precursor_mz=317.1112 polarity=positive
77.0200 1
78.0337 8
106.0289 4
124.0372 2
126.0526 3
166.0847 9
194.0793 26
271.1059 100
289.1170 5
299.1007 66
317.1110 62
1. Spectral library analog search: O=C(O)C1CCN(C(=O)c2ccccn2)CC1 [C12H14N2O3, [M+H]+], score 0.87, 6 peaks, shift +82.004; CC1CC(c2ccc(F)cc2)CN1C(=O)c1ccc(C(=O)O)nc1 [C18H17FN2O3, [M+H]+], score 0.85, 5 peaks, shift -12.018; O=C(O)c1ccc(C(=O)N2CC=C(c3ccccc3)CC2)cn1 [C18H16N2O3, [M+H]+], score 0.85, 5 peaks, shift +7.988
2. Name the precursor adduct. [M+H]+
3. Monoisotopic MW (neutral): 316.1035
4. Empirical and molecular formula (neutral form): C14H15F3N2O3
5. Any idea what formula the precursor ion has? C14H16F3N2O3+
6. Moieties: carboxylic acid; amide; pyridine; trifluoromethyl
7. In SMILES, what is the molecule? O=C(O)c1ccc(C(=O)N(CCC(F)(F)F)CC2CC2)cn1
8. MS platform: Bruker timsTOF Pro 2
9. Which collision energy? stepped 20/40/60 eV
10. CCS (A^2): 170.9
